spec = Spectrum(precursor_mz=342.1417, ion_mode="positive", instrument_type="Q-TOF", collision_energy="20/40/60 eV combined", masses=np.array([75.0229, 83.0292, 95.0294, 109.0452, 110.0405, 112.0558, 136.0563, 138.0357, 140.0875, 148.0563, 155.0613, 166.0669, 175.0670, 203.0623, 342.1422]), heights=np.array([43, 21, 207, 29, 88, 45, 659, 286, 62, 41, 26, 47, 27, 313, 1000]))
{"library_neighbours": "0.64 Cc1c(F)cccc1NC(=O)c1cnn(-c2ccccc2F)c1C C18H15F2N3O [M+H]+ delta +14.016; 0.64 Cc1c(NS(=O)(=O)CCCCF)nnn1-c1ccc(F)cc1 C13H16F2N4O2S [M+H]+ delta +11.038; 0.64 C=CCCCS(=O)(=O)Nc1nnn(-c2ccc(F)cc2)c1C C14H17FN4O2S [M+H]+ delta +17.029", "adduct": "[M+H]+", "formula": "C19H17F2N3O", "fragments": "203.0623 C11H8FN2O+; 166.0669 C9H9FNO+; 140.0875 C8H11FN+; 138.0357 C7H5FNO+; 112.0558 C6H7FN+; 110.0405 C6H5FN+; 95.0294 C6H4F+; 75.0229 C6H3+", "diagnostic_ions": "109.0452 = fluorobenzyl", "smiles": "CCN(C(=O)c1cnn(-c2ccccc2F)c1C)c1cccc(F)c1", "name": "N-ethyl-1-(2-fluorophenyl)-N-(3-fluorophenyl)-5-methyl-1H-pyrazole-4-carboxamide"}
